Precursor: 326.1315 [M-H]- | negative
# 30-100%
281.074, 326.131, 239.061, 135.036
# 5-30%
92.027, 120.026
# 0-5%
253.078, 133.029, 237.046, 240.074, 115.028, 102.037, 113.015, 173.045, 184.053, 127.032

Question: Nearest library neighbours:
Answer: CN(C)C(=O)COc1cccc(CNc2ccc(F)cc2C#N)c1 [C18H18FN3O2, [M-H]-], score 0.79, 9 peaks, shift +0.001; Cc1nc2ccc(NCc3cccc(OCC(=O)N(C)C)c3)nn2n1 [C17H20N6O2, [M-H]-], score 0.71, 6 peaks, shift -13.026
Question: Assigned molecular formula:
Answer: C18H18FN3O2
Question: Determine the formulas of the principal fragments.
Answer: 281.074 C16H10FN2O2-, 135.036 C7H4FN2-, 120.026 C7H3FN-
Question: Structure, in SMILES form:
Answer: N(C)(C)C(=O)COc1cccc(CNc2cccc(F)c2C#N)c1
Question: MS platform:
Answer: Bruker timsTOF Pro 2
Question: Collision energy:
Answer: stepped 20/40/60 eV
Question: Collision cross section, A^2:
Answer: 176.4
